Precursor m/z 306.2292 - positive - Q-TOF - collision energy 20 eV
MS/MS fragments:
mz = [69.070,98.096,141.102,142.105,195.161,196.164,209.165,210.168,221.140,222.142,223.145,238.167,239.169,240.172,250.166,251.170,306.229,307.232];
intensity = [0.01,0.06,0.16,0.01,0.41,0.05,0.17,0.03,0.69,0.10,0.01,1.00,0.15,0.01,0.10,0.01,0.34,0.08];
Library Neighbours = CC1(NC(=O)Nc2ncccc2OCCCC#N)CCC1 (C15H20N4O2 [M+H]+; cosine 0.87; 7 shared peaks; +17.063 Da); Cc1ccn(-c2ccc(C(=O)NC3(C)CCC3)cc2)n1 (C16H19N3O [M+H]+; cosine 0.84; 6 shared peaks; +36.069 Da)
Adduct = [M+H]+
Formula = C16H27N5O
Fragments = 238.167 C11H20N5O+, 221.140 C11H17N4O+, 195.161 C10H19N4+
Smiles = CC(C)=CCNC(=O)N1CCCC(Cn2nc(C)nc2C)C1
